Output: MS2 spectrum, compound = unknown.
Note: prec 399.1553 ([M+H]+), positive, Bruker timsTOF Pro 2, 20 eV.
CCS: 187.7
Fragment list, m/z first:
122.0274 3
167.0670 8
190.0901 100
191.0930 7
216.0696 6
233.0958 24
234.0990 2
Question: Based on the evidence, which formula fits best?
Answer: C19H24F2N2O3S
Question: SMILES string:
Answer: O=C(NC1CCCc2c(F)cc(F)cc21)N1CCC2(CCC2)S(=O)(=O)CC1
